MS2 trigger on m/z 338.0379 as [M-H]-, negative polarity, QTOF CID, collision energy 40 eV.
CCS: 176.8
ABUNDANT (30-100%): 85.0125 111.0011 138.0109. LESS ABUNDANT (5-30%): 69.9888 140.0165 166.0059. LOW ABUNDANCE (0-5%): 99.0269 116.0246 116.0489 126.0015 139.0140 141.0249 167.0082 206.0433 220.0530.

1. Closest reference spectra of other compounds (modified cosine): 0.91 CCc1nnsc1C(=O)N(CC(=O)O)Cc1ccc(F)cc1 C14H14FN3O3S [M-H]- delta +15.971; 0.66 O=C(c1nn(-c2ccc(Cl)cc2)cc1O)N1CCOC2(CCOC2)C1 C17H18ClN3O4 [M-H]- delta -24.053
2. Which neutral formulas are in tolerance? C22H10ClNO (+0.3 ppm), C9H17ClF2NO6P (+0.5 ppm), C14H14ClN3O3S (+2.2 ppm), C8H19Cl2N3O5S (+8.6 ppm), C11H10ClN7O4 (-9.2 ppm); 111 CHNOPSFCl formulas within 10 ppm
3. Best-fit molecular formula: C14H14ClN3O3S
4. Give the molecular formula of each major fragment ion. 166.0059 C8H5ClNO-; 138.0109 C7H5ClN-; 126.0015 C5H4NOS-; 111.0011 C6H4Cl-
5. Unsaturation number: 9
6. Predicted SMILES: CCc1nnsc1C(=O)N(CC(=O)O)Cc1ccc(Cl)cc1
